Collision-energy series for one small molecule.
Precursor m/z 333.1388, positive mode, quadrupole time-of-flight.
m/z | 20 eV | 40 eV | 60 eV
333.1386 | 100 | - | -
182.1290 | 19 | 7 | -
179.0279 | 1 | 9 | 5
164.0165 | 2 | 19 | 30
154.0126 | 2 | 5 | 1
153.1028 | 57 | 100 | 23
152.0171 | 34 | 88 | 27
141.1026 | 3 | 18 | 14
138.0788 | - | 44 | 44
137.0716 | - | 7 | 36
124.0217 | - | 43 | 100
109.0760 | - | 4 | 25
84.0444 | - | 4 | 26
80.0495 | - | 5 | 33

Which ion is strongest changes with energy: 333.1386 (C16H21N4O2S+) at the low end, 124.0217 (C6H6NS+) at the high end.
Adduct	[M+H]+
Fragments	182.1290 C9H16N3O+; 164.0165 C8H6NOS+; 153.1028 C8H13N2O+; 152.0171 C7H6NOS+; 141.1026 C7H13N2O+; 138.0788 C7H10N2O+; 137.0716 C7H9N2O+; 124.0217 C6H6NS+
Formula	C16H20N4O2S
Smiles	CCc1nn(C)c(OC)c1CNCc1cnc(-c2ccco2)s1
